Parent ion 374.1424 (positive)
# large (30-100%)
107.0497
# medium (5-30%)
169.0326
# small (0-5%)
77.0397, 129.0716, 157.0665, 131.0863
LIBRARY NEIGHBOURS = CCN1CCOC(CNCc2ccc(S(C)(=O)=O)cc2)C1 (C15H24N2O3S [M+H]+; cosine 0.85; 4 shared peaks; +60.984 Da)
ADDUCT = [M+H]+
NEUTRAL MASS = 373.1348
FORMULA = C20H23NO4S
FRAGMENTS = 169.0326 C8H9O2S+
NAME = 2-hydroxy-N-[(4-methanesulfonylphenyl)methyl]-N-methyl-1,2,3,4-tetrahydronaphthalene-2-carboxamide
SMILES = c1cc(S(C)(=O)=O)ccc1CN(C)C(=O)C1(O)CCc2ccccc2C1
INSTRUMENT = Bruker timsTOF Pro 2
COLLISION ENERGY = 40 eV
CCS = 194.1
